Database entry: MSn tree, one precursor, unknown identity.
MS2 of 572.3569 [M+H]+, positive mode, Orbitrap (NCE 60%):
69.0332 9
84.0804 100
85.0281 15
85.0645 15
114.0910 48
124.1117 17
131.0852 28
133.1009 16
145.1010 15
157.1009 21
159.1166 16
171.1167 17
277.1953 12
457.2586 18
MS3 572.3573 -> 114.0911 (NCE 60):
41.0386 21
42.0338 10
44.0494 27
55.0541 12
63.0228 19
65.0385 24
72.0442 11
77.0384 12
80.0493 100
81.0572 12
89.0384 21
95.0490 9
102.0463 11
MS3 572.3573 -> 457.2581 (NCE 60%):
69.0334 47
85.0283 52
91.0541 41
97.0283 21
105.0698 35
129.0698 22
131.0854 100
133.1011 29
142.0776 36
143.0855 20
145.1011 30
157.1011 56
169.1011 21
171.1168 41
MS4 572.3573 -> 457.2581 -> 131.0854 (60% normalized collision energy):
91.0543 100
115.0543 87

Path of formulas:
C33H50NO7+ -(C27H38O6)-> C6H12NO+
C33H50NO7+ -(C6H13NO)-> C27H37O6+ -(C17H26O6)-> C10H11+
{"formula": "C33H49NO7", "smiles": "Cc1c(C(C)C2NCC(C)CC2O)ccc2c1CC1C2CC=C2CC(OC3OC(CO)C(O)C(O)C3O)CCC21C", "name": "Veratrosine"}
